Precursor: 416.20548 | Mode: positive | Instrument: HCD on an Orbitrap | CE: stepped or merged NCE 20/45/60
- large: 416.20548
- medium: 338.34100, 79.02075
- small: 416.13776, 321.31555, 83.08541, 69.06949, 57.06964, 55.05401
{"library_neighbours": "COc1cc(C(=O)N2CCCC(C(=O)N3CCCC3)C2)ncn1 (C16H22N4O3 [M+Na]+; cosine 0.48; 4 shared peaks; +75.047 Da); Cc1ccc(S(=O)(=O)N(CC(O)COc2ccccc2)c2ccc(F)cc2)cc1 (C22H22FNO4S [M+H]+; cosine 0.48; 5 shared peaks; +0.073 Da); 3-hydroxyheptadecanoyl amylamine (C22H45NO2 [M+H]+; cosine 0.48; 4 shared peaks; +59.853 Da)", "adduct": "[M+Na]+", "candidate_formulas": "C22H27N5O2 (-0.5 ppm), C13H29FN9O2P (-0.8 ppm), C20H32N3O3P (-4.8 ppm); 23 CHNOPSFCl formulas within 5 ppm", "formula": "C22H27N5O2", "groups": "amide, benzene ring, pyrazole, pyrimidine", "smiles": "c1cccc(CCNC(=O)Cn2c(-n3nc(C)cc3C)nc(CCC)cc2=O)c1"}
